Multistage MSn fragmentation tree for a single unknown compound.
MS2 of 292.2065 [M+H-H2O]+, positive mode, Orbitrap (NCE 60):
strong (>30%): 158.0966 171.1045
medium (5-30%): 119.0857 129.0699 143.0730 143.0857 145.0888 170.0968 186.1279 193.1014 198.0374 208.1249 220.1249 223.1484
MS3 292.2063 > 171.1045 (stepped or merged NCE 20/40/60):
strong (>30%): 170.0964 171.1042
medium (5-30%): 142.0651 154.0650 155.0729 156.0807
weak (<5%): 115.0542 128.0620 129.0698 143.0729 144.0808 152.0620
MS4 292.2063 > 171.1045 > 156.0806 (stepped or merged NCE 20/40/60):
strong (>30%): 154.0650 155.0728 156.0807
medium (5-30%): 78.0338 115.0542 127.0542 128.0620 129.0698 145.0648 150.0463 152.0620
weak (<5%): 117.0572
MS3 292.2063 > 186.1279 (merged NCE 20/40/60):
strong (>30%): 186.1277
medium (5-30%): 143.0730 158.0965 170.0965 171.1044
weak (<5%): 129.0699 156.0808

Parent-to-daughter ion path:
C21H26N+ -(C9H13)-> C12H13N+ -(CH3)-> C11H10N+
C21H26N+ -(C8H10)-> C13H16N+
{"formula": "C21H27NO", "smiles": "Cc1cc(C)cc(C(O)(c2cc(C)cc(C)c2)C2CCCN2)c1"}
